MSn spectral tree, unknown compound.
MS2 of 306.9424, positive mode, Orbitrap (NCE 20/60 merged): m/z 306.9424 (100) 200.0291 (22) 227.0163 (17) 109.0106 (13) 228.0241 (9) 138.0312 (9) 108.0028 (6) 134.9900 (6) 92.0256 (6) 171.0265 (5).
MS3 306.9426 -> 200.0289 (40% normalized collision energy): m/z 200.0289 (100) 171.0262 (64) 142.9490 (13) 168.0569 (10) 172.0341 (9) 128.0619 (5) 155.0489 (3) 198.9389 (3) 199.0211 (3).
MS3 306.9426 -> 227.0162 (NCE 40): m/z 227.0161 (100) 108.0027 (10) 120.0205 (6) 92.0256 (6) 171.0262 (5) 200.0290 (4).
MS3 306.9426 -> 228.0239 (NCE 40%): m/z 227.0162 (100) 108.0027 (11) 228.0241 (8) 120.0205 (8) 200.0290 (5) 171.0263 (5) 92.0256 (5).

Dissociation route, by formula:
C13H8BrO2S+ -(CBrO)-> C12H8OS+
C13H8BrO2S+ -(BrH)-> C13H7O2S+
C13H8BrO2S+ -(Br)-> C13H8O2S+
PRECURSOR_TYPE: [M+H]+. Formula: C13H7BrO2S. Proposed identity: 6-bromo-2-(thiophen-2-yl)-4H-chromen-4-one. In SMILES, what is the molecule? O=c1cc(-c2cccs2)oc2ccc(Br)cc12.
